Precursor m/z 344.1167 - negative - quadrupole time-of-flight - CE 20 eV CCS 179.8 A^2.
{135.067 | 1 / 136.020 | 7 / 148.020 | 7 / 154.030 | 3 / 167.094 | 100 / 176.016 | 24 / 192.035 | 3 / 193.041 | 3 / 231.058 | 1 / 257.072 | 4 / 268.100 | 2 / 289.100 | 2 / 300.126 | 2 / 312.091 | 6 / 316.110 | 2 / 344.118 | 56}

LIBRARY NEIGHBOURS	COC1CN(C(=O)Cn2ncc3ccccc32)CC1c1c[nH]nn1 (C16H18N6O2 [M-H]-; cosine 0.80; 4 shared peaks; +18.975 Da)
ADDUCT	[M-H]-
CANDIDATE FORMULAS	C16H16FN5O3 (+0.7 ppm), C19H15N5O2 (+4.1 ppm), C8H21ClFN9OS (-6.5 ppm), C10H25Cl2N7S (-8.5 ppm); 64 CHNOPSFCl formulas within 10 ppm
FORMULA	C16H16FN5O3
PRECURSOR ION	C16H15FN5O3-
FRAGMENTS	312.091 C15H11FN5O2-, 176.016 C9H3FNO2-, 167.094 C7H11N4O-, 148.020 C8H3FNO-, 136.020 C7H3FNO-
RDBE	11
SMILES	COC1CN(C(=O)Cc2noc3ccc(F)cc23)CC1c1c[nH]nn1
